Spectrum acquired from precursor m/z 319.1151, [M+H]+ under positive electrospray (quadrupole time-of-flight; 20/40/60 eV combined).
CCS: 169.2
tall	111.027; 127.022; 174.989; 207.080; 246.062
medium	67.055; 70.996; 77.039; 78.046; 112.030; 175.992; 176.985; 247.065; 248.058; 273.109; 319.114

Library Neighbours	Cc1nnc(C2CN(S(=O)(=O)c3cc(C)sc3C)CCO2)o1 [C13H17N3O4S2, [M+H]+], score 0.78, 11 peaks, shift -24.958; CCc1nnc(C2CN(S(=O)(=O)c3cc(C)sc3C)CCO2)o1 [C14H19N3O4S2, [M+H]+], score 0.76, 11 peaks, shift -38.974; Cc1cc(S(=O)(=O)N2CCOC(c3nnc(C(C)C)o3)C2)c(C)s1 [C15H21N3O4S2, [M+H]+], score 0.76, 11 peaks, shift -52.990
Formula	C13H22N2O3S2
Precursor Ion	C13H23N2O3S2+
Fragments	246.062 C10H16NO2S2+; 207.080 C7H15N2O3S+; 174.989 C6H7O2S2+; 111.027 C6H7S+; 67.055 C5H7+
Smiles	Cc1cc(S(=O)(=O)NC(C(=O)N(C)C)C(C)C)c(C)s1
Name	2-(2,5-dimethylthiophene-3-sulfonamido)-N,N,3-trimethylbutanamide
